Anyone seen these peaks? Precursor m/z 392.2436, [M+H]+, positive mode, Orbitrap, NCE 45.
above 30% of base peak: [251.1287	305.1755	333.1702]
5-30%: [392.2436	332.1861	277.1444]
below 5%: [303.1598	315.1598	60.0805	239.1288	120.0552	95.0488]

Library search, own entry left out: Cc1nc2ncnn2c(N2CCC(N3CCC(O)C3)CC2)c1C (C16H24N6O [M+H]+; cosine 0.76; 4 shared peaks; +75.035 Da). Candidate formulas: C18H29F4N5 (+1.1 ppm), C22H33NO5 (+1.2 ppm), C12H31F2N7O5 (+2.2 ppm), C23H29N5O (-2.3 ppm); 16 CHNOPSFCl formulas within 5 ppm. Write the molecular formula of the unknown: C23H29N5O. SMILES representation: Cc1ccc(-c2cc3c(N4CCC(C(=O)NC(C)C)CC4)nccn3n2)c(C)c1. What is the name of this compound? 1-[2-(2,4-DIMETHYLPHENYL)PYRAZOLO[1,5-A]PYRAZIN-4-YL]-N-(PROPAN-2-YL)PIPERIDINE-4-CARBOXAMIDE.
